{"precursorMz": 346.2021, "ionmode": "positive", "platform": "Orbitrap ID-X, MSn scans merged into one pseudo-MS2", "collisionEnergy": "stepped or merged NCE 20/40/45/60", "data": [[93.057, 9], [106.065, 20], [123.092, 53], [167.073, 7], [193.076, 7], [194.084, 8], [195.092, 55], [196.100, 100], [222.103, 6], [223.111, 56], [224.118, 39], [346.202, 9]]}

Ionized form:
[M+H]+
Write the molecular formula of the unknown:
C21H23N5
Precursor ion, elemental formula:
C21H24N5+
Substructures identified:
aniline nitrogen, benzene ring, pyridine, imidazole, pyrazole
Tentative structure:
Cc1cccn2cc(-c3ccc(NC(C)c4cc(C)n(C)n4)cc3)nc12
